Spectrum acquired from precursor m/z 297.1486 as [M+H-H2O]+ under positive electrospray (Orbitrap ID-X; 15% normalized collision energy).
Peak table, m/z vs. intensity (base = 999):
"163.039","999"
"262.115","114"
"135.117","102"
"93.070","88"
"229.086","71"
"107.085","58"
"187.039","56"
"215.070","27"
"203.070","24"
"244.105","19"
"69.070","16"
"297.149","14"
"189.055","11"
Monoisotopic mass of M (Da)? 314.1518
Deduce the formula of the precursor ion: C19H21O3+
Fragment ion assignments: 229.086 C14H13O3+, 163.039 C9H7O3+, 135.117 C10H15+, 107.085 C8H11+, 93.070 C7H9+
Suggest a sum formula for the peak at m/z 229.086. C14H13O3+
Characteristic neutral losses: C5H8 (isoprene (C5H8)) to 229.086
Which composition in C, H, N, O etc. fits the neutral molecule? C19H22O4
Double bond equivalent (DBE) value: 9
Chemical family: Terpene lactones
State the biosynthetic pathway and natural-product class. Shikimates and Phenylpropanoids; Coumarins
Detected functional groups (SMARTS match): alcohol, benzene ring
Can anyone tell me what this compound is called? Anisocoumarin h
Putative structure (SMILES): CC(C)=CC(O)CC(C)=CCOc1ccc2ccc(=O)oc2c1
List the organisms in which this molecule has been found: Zanthoxylum schinifolium, Baccharis darwinii, among others
